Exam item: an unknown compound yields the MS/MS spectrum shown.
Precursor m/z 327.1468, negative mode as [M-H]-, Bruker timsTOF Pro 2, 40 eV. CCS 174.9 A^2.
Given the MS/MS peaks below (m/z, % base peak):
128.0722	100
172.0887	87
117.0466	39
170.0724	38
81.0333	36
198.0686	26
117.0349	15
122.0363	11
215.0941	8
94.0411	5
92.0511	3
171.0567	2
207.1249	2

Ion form [M-H]-; neutral M computed as 327.1468 + 1.0073 = 328.1541.
10 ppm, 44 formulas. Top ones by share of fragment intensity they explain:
C10H20N10OS -0.5 ppm, 100%
C17H20N4O3 +1.6 ppm, 100%
C11H21N8O2P +4.8 ppm, 100%
Coverage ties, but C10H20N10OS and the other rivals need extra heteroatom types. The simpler C17H20N4O3 is right (+1.6 ppm; RDBE 10).
Peak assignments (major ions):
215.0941 C11H11N4O-, loss of C6H8O2
198.0686 C11H8N3O-, loss of C6H11NO2
172.0887 C10H10N3-, loss of C7H9NO3
170.0724 C10H8N3-, loss of C7H11NO3
128.0722 C6H10NO2-, loss of C11H9N3O
122.0363 C5H4N3O-, loss of C12H15NO2
94.0411 C4H4N3-, loss of C13H15NO3
92.0511 C6H6N-, loss of C11H13N3O3
81.0333 C5H5O-, loss of C12H14N4O2
Explained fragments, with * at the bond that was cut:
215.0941 *N(*)C(=O)CCc1nncn1-c1ccccc1
198.0686 *C(=O)CCc1nncn1-c1ccccc1
172.0887 *CCc1nncn1-c1ccccc1
170.0724 *CCc1nncn1-c1ccccc1
With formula C17H20N4O3, the structure that explains the spectrum is CC1(C(=O)O)CCN(C(=O)CCc2nncn2-c2ccccc2)C1.
